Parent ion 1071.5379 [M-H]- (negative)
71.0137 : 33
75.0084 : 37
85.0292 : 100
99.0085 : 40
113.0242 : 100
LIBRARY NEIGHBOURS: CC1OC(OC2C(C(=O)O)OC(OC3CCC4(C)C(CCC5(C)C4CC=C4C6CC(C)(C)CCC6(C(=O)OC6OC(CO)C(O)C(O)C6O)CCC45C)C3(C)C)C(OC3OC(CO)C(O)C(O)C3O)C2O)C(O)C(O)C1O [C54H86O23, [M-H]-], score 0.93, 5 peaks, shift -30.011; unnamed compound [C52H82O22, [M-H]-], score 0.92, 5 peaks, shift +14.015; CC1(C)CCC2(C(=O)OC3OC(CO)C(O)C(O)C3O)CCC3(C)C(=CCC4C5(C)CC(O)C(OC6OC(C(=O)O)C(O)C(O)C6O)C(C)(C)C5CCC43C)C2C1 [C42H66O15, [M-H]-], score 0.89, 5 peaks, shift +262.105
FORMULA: C53H84O22
FRAGMENTS: 113.0242 C5H5O3-; 99.0085 C4H3O3-; 85.0292 C4H5O2-
GROUPS: carboxylic acid, ester, alcohol, glycoside
SMILES: CC1OC(OC2C(O)COC(OC3C(OC4CCC5(C)C(CCC6(C)C5CC=C5C7CC(C)(C)CCC7(C(=O)OC7OC(CO)C(O)C(O)C7O)CCC56C)C4(C)C)OC(C(=O)O)C(O)C3O)C2O)C(O)C(O)C1O
INSTRUMENT: Orbitrap ID-X
COLLISION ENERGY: merged NCE 20/45/60
